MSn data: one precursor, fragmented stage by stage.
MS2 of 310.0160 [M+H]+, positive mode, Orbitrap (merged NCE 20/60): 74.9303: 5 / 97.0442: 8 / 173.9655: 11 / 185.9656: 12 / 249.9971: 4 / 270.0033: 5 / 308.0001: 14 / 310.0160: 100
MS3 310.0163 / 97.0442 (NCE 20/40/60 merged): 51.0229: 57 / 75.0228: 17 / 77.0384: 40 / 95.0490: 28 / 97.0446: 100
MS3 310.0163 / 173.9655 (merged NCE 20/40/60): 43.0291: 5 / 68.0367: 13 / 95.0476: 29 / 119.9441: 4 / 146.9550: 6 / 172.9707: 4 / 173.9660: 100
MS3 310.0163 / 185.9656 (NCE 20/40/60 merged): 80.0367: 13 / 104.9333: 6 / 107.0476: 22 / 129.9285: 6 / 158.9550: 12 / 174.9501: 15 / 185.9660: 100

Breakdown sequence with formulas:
C10H12BrF3N3+, minus C4H6BrF2N3 gives C6H6F+
C10H12BrF3N3+, minus C6H7F3 gives C4H5BrN3+
C10H12BrF3N3+, minus C5H7F3 gives C5H5BrN3+
formula	C10H11BrF3N3
name	5-Bromo-2-(4-trifluoromethylpiperidin-1-yl)pyrimidine
smiles	FC(F)(F)C1CCN(c2ncc(Br)cn2)CC1
